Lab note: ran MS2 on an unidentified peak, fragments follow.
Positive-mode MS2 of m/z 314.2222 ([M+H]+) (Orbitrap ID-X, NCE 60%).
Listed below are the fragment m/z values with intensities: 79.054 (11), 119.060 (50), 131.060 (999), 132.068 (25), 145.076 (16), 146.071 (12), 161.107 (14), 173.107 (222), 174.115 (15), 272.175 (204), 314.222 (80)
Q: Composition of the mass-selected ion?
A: C19H28N3O+
Q: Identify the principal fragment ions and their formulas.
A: 272.175 C16H22N3O+; 173.107 C11H13N2+; 131.060 C8H7N2+; 119.060 C7H7N2+
Q: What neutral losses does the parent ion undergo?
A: C3H6 (propene) to 272.175
Q: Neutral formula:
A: C19H27N3O
Q: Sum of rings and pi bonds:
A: 8
Q: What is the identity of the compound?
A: 3-CYCLOPENTYL-N-[(1-PROPYL-1H-1,3-BENZODIAZOL-5-YL)METHYL]PROPANAMIDE
Q: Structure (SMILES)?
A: CCCn1cnc2cc(CNC(=O)CCC3CCCC3)ccc21
